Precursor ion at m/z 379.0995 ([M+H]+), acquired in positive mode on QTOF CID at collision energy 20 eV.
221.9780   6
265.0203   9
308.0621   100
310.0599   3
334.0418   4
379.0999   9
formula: C17H19ClN4O2S
precursor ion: C17H20ClN4O2S+
fragments: 308.0621 C14H15ClN3OS+; 265.0203 C12H10ClN2OS+; 221.9780 C10H5ClNOS+
smiles: CCNC(=O)N1CCN(C(=O)c2csc(-c3ccc(Cl)cc3)n2)CC1
